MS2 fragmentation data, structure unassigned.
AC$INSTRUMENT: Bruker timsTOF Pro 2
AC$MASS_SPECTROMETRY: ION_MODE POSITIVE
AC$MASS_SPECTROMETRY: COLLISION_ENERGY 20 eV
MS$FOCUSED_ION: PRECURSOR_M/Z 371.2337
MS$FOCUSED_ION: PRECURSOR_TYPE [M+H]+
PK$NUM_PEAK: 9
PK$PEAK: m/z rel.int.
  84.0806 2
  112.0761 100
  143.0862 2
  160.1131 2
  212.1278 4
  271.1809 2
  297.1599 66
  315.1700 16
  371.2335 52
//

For [M+H]+ the neutral molecule weighs 371.2337 - 1.0073 = 370.2264.
43 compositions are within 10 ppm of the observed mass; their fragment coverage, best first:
C22H30N2O3 +2.1 ppm, 100%
C16H31N6O2P +4.9 ppm, 100%
C15H27FN8O2 +6.3 ppm, 100%
C15H30N8OS +0.3 ppm, 99%
Tied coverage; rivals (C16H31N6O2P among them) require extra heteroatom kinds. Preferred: C22H30N2O3, +2.1 ppm, RDBE 9.
Product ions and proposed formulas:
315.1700 C18H23N2O3+, loss of butene (C4H8)
297.1599 C18H21N2O2+, loss of C4H10O
212.1278 C11H18NO3+, loss of C11H13N
112.0761 C6H10NO+, loss of C16H21NO2
Compound: CC(C)COC(=O)N1CCC(C(=O)N2CC3CCC2c2ccccc23)CC1; Formula: C22H30N2O3
